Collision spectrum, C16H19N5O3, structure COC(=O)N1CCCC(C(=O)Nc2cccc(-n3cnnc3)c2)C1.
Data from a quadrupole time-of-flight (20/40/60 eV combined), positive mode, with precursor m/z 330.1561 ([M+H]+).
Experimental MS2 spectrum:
<moz>330.157 298.131 270.136 187.062 173.083 161.083 160.075 159.067 142.087 133.064 112.076 92.050 84.081</moz>
<h>100 12 7 16 2 26 3 3 17 2 4 2 7</h>
<annotation>"C16H20N5O3+" "C15H16N5O2+" "C14H16N5O+" "C9H7N4O+" "C9H9N4+" "C8H9N4+" "C10H10NO+" "C8H7N4+" "C7H12NO2+" "" "C6H10NO+" "C6H6N+" "C5H10N+"</annotation>
Ion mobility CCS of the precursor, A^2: 184.7
